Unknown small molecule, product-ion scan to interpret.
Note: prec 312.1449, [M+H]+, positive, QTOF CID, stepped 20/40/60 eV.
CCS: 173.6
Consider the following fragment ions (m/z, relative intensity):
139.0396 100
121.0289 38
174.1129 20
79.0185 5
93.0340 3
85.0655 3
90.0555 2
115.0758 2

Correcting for [M+H]+, the parent compound comes out at 312.1449 - 1.0073 = 311.1376 Da.
24 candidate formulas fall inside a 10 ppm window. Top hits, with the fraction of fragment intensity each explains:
C16H17N5O2 -1.9 ppm, 100%
C15H21NO6 +2.4 ppm, 100%
C8H19ClFN9O -2.9 ppm, 95%
C13H18FN5O3 -5.6 ppm, 100%
C14H22N3O3P -7.2 ppm, 100%
Fragment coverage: C15H21NO6 equals C16H17N5O2. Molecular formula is C15H21NO6 (+2.4 ppm, RDBE 6).
Top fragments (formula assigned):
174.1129 C8H16NO3+, loss of C7H6O3
139.0396 C7H7O3+, loss of C8H15NO3
121.0289 C7H5O2+, loss of C8H17NO4
93.0340 C6H5O+, loss of C9H17NO5
79.0185 C5H3O+, loss of C10H19NO5
Putative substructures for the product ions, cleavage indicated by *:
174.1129 *N(C)C(=O)COCC1CCCO1
139.0396 *Cc1cc(C(=O)O)c(C)o1
121.0289 *Cc1cc(C(*)=O)c(C)o1
93.0340 *Cc1cc(*)c(C)o1
Compound: 2-methyl-5-({N-methyl-2-[(oxolan-2-yl)methoxy]acetamido}methyl)furan-3-carboxylic acid. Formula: C15H21NO6. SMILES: Cc1oc(CN(C)C(=O)COCC2CCCO2)cc1C(=O)O.
